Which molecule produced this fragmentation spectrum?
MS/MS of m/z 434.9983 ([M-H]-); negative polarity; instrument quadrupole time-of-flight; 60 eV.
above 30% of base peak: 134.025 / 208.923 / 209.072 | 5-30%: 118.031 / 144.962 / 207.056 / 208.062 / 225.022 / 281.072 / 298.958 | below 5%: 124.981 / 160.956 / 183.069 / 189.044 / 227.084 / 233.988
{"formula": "C19H14Cl2N2O4S", "name": "3-(3,4-dichlorobenzenesulfonamido)-N-(2-hydroxyphenyl)benzamide", "smiles": "O=C(Nc1ccccc1O)c1cccc(NS(=O)(=O)c2ccc(Cl)c(Cl)c2)c1"}
